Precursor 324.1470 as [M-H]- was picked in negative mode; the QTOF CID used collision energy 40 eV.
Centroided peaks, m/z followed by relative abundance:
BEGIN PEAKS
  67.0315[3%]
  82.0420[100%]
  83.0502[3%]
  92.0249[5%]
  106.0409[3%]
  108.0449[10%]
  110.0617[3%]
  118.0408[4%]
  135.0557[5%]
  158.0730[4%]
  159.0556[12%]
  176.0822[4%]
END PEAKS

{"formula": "C17H19N5O2", "smiles": "c1cc(NC(=O)NC(C)c2ccccn2)n(Cc2ccc(C)o2)n1"}
